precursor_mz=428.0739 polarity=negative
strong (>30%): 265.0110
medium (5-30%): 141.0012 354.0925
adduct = [M-H]-
candidate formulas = C23H15F4NOS (+0.3 ppm), C15H26Cl2N3O3PS (+0.5 ppm), C20H19N3O4S2 (-1.2 ppm), C14H22Cl2FN5O3S (+1.7 ppm), C20H13F6NO3 (+2.8 ppm); 129 CHNOPSFCl formulas within 5 ppm
formula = C20H19N3O4S2
fragments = 265.0110 C11H9N2O2S2-; 141.0012 C6H5O2S-
name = 2-{[6-(BENZENESULFONYL)PYRIDAZIN-3-YL]SULFANYL}-N-(4-ETHOXYPHENYL)ACETAMIDE
smiles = O=S(=O)(c1ccccc1)c1ccc(SCC(=O)Nc2ccc(OCC)cc2)nn1
instrument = Orbitrap ID-X
collision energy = NCE 15%
